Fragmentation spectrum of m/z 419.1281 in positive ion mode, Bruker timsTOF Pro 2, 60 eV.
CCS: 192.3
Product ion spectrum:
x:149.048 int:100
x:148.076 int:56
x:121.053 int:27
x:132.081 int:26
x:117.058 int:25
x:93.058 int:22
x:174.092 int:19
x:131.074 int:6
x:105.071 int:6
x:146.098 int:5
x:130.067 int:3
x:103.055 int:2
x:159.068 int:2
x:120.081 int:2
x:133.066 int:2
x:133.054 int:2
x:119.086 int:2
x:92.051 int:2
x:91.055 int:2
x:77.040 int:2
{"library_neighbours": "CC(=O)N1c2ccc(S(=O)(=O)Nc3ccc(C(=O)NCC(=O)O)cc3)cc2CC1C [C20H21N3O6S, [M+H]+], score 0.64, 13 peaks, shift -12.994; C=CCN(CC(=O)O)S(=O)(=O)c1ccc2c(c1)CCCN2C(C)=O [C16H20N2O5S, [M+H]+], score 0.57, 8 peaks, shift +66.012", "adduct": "[M+H]+", "formula": "C20H22N2O6S", "name": "methyl 3-(1-acetyl-2-methyl-2,3-dihydro-1H-indole-5-sulfonamido)-2-hydroxy-4-methylbenzoate", "smiles": "COC(=O)c1ccc(C)c(NS(=O)(=O)c2ccc3c(c2)CC(C)N3C(C)=O)c1O"}
